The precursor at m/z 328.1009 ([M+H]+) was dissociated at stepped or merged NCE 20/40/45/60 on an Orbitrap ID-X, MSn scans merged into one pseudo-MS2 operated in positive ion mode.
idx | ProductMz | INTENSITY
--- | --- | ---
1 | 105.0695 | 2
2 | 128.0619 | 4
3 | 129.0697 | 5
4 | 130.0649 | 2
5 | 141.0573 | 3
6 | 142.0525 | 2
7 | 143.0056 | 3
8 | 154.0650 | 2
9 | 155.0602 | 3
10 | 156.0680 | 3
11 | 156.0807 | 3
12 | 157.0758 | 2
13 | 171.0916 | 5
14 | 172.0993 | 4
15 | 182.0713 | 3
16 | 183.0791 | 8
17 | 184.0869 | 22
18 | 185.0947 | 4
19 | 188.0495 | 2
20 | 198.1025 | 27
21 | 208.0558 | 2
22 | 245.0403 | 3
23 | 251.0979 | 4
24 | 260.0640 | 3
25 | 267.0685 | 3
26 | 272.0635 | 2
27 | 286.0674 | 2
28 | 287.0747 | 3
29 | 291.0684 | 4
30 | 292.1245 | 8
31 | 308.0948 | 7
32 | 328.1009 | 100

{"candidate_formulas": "C8H13ClF3N9 (+0.5 ppm), C18H15ClFN3 (-0.7 ppm), C10H18F5NO3S (+2.7 ppm), C13H24Cl2NO2P (+4.4 ppm); 31 CHNOPSFCl formulas within 5 ppm", "formula": "C18H15ClFN3", "precursor_ion": "C18H16ClFN3+", "neutral_losses": "FH (hydrogen fluoride) to 308.0948; ClH (hydrogen chloride) to 292.1245", "smiles": "Cc1ccc2c(c1)-c1cc(C)nn1C(c1c(F)cccc1Cl)N2"}
